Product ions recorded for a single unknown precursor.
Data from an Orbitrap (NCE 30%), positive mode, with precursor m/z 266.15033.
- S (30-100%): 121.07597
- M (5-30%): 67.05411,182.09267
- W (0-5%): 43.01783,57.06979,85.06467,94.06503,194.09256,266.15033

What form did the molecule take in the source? [M+H]+. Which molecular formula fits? C13H19N3O3. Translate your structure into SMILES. O=C(NOC1CCOCC1)C1CCCc2ccnn21.
